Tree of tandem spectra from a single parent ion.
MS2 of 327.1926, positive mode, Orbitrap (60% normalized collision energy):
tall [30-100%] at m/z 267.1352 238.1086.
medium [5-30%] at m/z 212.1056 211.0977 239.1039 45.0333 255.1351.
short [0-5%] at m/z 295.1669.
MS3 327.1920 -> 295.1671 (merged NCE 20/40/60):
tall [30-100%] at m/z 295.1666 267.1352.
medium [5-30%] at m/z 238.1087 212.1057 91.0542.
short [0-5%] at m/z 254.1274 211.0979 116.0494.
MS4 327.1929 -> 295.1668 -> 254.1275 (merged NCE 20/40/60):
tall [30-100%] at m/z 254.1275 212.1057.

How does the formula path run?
C17H23N6O+ -(CH4O)-> C16H19N6+ -(C3H5)-> C13H14N6+
How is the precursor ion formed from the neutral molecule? [M+H]+. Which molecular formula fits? C17H22N6O. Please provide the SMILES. COCCCNc1nc(Nc2ccccc2C)c2cnn(C)c2n1.
